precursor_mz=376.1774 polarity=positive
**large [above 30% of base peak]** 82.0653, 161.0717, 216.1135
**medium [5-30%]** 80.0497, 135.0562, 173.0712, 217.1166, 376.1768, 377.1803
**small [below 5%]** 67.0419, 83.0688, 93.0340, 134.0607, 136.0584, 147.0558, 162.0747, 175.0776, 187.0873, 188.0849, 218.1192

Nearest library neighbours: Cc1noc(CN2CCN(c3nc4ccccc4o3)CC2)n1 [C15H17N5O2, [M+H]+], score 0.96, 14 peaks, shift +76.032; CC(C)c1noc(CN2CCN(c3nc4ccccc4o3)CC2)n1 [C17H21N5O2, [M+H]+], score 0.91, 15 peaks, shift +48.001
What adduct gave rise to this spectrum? [M+H]+
Monoisotopic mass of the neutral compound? 375.1695
Anyone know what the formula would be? C21H21N5O2
Write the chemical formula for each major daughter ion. 216.1135 C12H14N3O+, 161.0717 C9H9N2O+, 82.0653 C5H8N+
What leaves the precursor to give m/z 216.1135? C9H8N2O
Resolved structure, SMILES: N1(c2nc3ccccc3o2)CCN(Cc2nc(-c3ccc(C)cc3)no2)CC1
Instrument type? Bruker timsTOF Pro 2
CE: 20/40/60 eV combined
CCS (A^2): 190.9
